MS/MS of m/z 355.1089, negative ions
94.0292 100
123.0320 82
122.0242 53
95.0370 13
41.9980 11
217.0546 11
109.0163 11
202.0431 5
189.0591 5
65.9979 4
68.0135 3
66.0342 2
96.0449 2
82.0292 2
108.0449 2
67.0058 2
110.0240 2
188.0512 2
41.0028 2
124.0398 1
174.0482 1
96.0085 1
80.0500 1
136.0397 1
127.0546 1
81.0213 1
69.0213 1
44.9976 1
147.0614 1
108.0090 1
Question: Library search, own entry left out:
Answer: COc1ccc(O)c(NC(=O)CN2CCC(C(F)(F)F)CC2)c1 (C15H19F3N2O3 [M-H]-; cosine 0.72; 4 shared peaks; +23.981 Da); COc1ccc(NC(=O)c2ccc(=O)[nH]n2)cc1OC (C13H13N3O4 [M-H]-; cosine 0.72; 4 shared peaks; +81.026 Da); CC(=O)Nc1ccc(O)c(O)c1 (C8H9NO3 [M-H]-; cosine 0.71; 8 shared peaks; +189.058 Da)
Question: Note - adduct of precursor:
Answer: [M-H]-
Question: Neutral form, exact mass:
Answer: 356.1172
Question: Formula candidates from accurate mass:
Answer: C16H30Cl2S2 (-1.2 ppm), C16H21ClF4O2 (-1.2 ppm), C18H20F3O2P (+2.5 ppm), C19H17FN2O4 (-3.0 ppm); 51 CHNOPSFCl formulas within 5 ppm
Question: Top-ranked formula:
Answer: C19H17FN2O4
Question: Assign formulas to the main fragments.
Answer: 202.0431 C12H7FO2-; 189.0591 C11H8FNO-; 123.0320 C6H5NO2-; 122.0242 C6H4NO2-; 95.0370 C5H5NO-; 94.0292 C5H4NO-; 41.9980 CNO-
Question: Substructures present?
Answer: amide; benzene ring; pyridine; furan; aryl fluoride
Question: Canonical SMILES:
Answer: Cn1cc(OCc2ccc(F)cc2)c(=O)cc1C(=O)NCc1ccco1
Question: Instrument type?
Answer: Orbitrap ID-X
Question: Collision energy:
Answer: NCE 60
